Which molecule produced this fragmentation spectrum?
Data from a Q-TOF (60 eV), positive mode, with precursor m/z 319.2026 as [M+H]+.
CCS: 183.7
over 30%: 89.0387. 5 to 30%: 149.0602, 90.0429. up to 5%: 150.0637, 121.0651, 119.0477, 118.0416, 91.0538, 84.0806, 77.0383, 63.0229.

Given [M+H]+, one obtains M = 319.2026 - 1.0073 = 318.1953 Da.
Mass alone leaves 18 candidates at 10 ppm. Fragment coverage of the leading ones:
C18H26N2O3 +3.1 ppm, 98%
C16H23FN6 -4.7 ppm, 81%
C13H24F2N6O -8.3 ppm, 30%
C23H26O -9.6 ppm, 79%
Discriminating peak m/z 149.0602: C18H26N2O3 explains as C9H9O2+; C16H23FN6 has no candidate.
Result: C18H26N2O3 explains the most MS/MS signal at +3.1 ppm, RDBE 7.
Taking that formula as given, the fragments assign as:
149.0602 C9H9O2+, loss of C9H18N2O
121.0651 C8H9O+, loss of C10H18N2O2
118.0416 C8H6O+, loss of C10H21N2O2
89.0387 C7H5+, loss of C11H22N2O3
Best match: N(C(=O)c1ccc(COC)cc1)C1CCN(C(=O)C(C)C)CC1 [C18H26N2O3]
Caveat: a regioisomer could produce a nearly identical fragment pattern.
